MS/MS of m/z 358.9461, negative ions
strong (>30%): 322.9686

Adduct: [M+Cl]-
Neutral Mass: 323.9760
Formula: C12H9IN2O
Neutral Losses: ClH (hydrogen chloride) to 322.9686
Smiles: O=C(Nc1cccnc1)c1cccc(I)c1
Name: 3-iodo-N-(pyridin-3-yl)benzamide
Instrument: Orbitrap ID-X
Collision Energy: NCE 15%
